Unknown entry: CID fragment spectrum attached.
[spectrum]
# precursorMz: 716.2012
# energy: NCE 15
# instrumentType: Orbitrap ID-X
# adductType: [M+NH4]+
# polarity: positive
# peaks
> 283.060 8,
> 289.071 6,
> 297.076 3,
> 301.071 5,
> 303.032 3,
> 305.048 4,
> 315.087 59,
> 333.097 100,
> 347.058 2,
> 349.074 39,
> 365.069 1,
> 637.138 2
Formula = C34H34O14S
Smiles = COC(=O)CC1CC2(SC34CC(CC(=O)OC)OC(C)C3(O)C(=O)c3c(O)cccc3C4=O)C(=O)c3cccc(O)c3C(=O)C2(O)C(C)O1
Name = (-)-BE-52440A
